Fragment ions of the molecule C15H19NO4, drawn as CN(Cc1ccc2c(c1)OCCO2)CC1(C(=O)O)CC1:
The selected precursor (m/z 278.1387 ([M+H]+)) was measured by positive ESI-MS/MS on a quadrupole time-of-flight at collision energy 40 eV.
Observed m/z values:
small [below 5%]: m/z 77.039	91.055	93.071	105.034	131.050
medium [5-30%]: m/z 121.065	123.044
large [above 30% of base peak]: m/z 149.061
